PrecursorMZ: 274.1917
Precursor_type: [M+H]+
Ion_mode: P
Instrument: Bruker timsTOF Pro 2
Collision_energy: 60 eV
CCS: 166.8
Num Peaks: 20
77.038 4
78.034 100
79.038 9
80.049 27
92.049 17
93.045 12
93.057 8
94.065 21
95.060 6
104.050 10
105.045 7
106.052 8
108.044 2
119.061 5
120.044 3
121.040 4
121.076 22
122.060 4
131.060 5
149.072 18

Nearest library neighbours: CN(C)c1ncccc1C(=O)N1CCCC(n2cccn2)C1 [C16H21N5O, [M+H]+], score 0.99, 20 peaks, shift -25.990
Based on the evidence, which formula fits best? C16H23N3O
Which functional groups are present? amide, pyridine, pyrrolidine
Structure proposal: c1cnc(N(C)C)c(C(=O)N2CC3CCCCC3C2)c1
